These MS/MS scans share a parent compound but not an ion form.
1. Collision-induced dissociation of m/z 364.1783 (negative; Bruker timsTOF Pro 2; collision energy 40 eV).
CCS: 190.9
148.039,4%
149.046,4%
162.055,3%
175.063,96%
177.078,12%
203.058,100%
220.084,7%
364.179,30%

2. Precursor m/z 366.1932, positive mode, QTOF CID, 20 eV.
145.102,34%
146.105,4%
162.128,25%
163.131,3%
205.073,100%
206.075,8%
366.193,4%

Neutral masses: 365.1856 from 364.1783 as [M-H]-; 365.1859 from 366.1932 as [M+H]+.
Question: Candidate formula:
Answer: C20H23N5O2
Question: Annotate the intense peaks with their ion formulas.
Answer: from the [M-H]- precursor, 220.084 C9H10N5O2-; 203.058 C9H7N4O2-; 177.078 C8H9N4O-; 175.063 C8H7N4O-; 149.046 C6H5N4O-
Question: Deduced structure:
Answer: Cn1ncc2c(=O)[nH]c(CCC(=O)NCC3CCCc4ccccc43)nc21
